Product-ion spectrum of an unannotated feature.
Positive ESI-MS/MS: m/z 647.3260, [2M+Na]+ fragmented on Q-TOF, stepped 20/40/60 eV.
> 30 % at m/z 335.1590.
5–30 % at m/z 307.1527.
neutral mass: 312.1699
fragments: 335.1590 C16H20N6NaO+
formula: C16H20N6O
smiles: CC(C)C(NC(=O)c1ccccc1)c1nnn(CCCC#N)n1
name: N-{1-[2-(3-cyanopropyl)-2H-1,2,3,4-tetrazol-5-yl]-2-methylpropyl}benzamide
